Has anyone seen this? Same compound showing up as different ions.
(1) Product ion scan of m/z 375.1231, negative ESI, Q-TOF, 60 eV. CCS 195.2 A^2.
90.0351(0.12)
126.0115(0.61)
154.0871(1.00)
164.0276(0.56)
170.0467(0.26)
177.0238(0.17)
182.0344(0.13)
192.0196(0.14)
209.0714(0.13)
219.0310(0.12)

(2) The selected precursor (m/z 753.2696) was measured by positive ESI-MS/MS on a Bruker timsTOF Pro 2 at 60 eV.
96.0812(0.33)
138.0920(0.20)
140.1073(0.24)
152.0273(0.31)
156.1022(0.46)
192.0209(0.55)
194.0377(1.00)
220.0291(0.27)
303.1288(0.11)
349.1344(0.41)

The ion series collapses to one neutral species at 376.1304 from 375.1231 as [M-H]-; 376.1312 from 753.2696 as [2M+H]+.
formula: C18H21ClN4O3
fragments: from the [2M+H]+ precursor, 156.1022 C8H14NO2+; 140.1073 C8H14NO+; 138.0920 C8H12NO+; 96.0812 C6H10N+
smiles: Cc1c(C(=O)N2CCCC(CCC(=O)O)C2)nnn1-c1ccccc1Cl
